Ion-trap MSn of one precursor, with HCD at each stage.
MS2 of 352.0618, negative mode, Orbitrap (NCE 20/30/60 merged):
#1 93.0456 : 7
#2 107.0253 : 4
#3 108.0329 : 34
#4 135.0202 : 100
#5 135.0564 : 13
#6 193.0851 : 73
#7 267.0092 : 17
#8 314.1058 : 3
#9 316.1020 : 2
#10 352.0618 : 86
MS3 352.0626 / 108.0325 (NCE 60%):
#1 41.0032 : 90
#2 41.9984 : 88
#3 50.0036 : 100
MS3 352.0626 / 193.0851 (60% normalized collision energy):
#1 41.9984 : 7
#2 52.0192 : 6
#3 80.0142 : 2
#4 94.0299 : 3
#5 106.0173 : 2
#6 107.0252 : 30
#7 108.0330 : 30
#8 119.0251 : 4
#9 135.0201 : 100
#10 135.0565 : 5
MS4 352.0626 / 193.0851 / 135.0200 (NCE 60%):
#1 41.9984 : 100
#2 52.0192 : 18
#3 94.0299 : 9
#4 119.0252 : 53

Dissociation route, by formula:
C16H16Cl2N3O2-, minus C7H5Cl2 gives C9H11N3O2-, minus C3H8N gives C6H3N2O2-
1. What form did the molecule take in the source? [M-H]-
2. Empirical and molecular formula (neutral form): C16H17Cl2N3O2
3. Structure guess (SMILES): CC(N)CC(=O)Nc1ccc(=O)n(Cc2ccc(Cl)c(Cl)c2)c1
